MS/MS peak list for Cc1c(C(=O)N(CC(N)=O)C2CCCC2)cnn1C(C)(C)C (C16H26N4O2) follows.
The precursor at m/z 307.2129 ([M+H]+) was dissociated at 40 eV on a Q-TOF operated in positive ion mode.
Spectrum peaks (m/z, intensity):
75.0554 (9) C2H7N2O+
98.0971 (12) C6H12N+
109.0403 (100) C5H5N2O+
143.1187 (22) C7H15N2O+
Ion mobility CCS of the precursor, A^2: 177.3
